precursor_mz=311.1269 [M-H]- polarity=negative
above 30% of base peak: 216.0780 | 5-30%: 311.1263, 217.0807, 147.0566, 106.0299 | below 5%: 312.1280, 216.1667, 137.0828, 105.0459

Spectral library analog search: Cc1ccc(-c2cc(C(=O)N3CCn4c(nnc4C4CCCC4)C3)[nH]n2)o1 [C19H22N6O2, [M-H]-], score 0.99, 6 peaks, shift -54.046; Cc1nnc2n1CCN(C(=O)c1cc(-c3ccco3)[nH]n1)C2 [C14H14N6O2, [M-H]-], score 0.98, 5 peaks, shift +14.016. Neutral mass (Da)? 312.1335. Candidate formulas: C13H25ClO6 (+0.7 ppm), C15H16N6O2 (+2.3 ppm), C13H26FO3PS (+5.6 ppm), C11H22ClFN4O3 (-7.3 ppm), C8H21FN8S2 (+8.7 ppm); 42 CHNOPSFCl formulas within 10 ppm. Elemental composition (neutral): C15H16N6O2. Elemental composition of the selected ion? C15H15N6O2-. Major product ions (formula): 216.0780 C11H10N3O2-; 147.0566 C8H7N2O-; 105.0459 C6H5N2-. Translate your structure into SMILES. Cc1ccc(-c2cc(C(=O)N3CCn4c(C)nnc4C3)[nH]n2)o1. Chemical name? 5-{3-methyl-5H,6H,7H,8H-[1,2,4]triazolo[4,3-a]pyrazine-7-carbonyl}-3-(5-methylfuran-2-yl)-1H-pyrazole. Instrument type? Bruker timsTOF Pro 2. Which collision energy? stepped 20/40/60 eV. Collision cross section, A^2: 182.4.
